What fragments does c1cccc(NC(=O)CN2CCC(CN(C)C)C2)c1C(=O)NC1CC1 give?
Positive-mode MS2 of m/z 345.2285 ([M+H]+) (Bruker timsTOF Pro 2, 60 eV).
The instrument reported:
strong (>30%): 96.0817 98.0975
medium (5-30%): 83.0736 94.0659 132.0451
weak (<5%): 80.0508 81.0584 84.0813
